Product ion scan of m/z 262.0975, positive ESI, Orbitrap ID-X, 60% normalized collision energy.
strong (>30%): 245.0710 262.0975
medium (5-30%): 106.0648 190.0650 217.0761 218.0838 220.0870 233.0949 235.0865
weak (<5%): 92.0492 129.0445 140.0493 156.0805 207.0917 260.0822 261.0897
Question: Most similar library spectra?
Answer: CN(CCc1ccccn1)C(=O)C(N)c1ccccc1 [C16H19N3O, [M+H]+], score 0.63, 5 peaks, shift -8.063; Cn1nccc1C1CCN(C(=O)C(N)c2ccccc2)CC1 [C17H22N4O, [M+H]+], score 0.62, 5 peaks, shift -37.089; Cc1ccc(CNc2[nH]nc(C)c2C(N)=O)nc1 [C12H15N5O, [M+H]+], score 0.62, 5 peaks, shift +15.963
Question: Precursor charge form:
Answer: [M+H]+
Question: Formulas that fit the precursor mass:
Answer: C16H11N3O (0.0 ppm), C8H13ClFN7 (-1.1 ppm), C7H17ClFN3O4 (+4.1 ppm); 9 CHNOPSFCl formulas within 5 ppm
Question: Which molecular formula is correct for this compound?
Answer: C16H11N3O
Question: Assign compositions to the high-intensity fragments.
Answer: 261.0897 C16H11N3O+; 245.0710 C16H9N2O+; 233.0949 C15H11N3+; 218.0838 C15H10N2+; 217.0761 C15H9N2+
Question: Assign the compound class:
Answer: Organoheterocyclic compounds > Benzoxazines > Phenoxazines
Question: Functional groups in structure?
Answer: aniline nitrogen, benzene ring
Question: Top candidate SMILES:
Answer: N=c1cc2oc3cc(N)ccc3nc-2c2ccccc12
